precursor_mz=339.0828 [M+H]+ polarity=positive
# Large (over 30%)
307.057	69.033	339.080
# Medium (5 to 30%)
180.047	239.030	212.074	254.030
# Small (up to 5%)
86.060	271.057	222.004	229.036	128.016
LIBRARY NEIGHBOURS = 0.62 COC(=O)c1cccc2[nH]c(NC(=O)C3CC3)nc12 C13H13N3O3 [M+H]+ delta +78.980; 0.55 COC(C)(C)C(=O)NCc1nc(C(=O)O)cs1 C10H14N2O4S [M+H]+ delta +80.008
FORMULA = C15H18N2O3S2
FRAGMENTS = 307.057 C14H15N2O2S2+; 180.047 C9H10NOS+; 69.033 C4H5O+
NEUTRAL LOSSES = CH4O (methanol) to 307.057
SMILES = COC(=O)c1c(NC(=S)NC(=O)C2CC2)sc2c1CCCC2
INSTRUMENT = Orbitrap ID-X
COLLISION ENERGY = NCE 15%
